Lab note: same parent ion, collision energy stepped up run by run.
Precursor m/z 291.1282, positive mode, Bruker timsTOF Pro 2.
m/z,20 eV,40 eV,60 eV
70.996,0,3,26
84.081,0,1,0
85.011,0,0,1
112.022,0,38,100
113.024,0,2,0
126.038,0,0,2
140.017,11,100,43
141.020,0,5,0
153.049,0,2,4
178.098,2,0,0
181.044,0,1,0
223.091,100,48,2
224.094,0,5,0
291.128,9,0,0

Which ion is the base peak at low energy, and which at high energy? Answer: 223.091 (C11H15N2OS+) and 112.022 (C5H6NS+), respectively.
Adduct	[M+H]+
Formula	C14H18N4OS
Smiles	Cc1nc(C)c(C(=O)N2CCCC2Cn2cccn2)s1
